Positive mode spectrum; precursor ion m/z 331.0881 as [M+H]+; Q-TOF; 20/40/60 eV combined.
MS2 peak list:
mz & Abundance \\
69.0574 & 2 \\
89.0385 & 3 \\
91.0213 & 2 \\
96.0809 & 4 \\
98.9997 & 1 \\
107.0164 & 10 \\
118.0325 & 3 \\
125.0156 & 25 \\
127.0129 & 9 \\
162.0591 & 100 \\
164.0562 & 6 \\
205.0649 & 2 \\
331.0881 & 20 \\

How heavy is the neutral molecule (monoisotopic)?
330.0805
Elemental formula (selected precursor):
C14H20ClN2O3S+
Assign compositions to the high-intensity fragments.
162.0591 C6H12NO2S+, 125.0156 C7H6Cl+, 107.0164 C3H7O2S+, 96.0809 C6H10N+
What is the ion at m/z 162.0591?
C6H12NO2S+
Neutral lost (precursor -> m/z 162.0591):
C8H8ClNO
Substructure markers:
125.0156 = chlorobenzyl
What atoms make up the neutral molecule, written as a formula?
C14H19ClN2O3S
What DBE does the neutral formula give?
6
Key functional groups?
amide, tertiary amine, benzene ring, aryl chloride
Exam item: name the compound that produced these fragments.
N-[(4-chlorophenyl)methyl]-2-(1,1-dioxo-1lambda6,4-thiazepan-4-yl)acetamide
Deduced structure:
O=C(CN1CCCS(=O)(=O)CC1)NCc1ccc(Cl)cc1
